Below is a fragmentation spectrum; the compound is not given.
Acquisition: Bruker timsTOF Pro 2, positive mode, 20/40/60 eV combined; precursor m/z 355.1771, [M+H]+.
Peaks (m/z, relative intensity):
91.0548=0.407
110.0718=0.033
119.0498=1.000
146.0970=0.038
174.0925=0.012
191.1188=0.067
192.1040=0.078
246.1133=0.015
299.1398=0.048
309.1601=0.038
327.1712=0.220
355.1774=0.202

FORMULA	C19H22N4O3
SMILES	Cc1ccc(C(=O)NC2CC(C(=O)O)CC2n2cc(C3CC3)nn2)cc1
